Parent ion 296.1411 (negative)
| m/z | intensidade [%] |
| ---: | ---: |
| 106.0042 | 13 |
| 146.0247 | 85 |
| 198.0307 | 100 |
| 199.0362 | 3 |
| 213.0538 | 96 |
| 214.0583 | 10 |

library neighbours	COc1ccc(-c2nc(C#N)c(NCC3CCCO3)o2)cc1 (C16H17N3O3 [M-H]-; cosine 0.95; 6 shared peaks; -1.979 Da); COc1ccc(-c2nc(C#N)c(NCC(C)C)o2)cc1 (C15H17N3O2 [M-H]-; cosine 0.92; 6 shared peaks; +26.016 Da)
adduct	[M-H]-
formula	C17H19N3O2
fragments	213.0538 C11H7N3O2-; 198.0307 C10H4N3O2-; 106.0042 C4N3O-
smiles	COc1ccc(-c2nc(C#N)c(NC3CCCCC3)o2)cc1
instrument	Bruker timsTOF Pro 2
collision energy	40 eV
ccs	180.1
